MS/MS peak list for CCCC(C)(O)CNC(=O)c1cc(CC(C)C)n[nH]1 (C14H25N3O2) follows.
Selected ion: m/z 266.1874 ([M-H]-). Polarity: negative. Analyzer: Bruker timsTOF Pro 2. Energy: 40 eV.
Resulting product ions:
mz 80.0388 height 11
mz 81.0464 height 40
mz 82.0663 height 2
mz 107.0619 height 10
mz 123.0931 height 100
mz 180.1172 height 2
